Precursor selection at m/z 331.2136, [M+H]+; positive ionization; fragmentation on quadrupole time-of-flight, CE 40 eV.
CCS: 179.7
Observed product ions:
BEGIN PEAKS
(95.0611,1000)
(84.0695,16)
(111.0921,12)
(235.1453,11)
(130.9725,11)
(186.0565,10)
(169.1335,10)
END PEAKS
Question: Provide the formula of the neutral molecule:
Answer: C18H26N4O2
Question: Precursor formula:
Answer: C18H27N4O2+
Question: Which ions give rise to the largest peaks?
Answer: 95.0611 C5H7N2+
Question: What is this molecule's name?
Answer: 1-[2-(2-methoxyphenoxy)ethyl]-4-[(1-methyl-1H-pyrazol-4-yl)methyl]piperazine
Question: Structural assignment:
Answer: COc1ccccc1OCCN1CCN(Cc2cnn(C)c2)CC1
